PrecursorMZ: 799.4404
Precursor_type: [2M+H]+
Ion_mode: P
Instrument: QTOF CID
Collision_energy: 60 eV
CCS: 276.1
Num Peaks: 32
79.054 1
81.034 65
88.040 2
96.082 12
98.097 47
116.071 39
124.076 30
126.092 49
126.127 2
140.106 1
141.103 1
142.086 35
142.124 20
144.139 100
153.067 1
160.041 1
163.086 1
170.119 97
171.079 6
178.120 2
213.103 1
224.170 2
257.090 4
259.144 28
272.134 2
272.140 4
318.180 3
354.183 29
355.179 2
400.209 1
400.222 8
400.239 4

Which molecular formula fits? C22H29N3O4. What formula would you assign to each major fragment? 170.119 C9H16NO2+; 144.139 C8H18NO+; 81.034 C5H5O+. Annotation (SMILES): CCOCC1CCCN(C(=O)NCc2cccc(C(=O)NCc3ccco3)c2)C1.
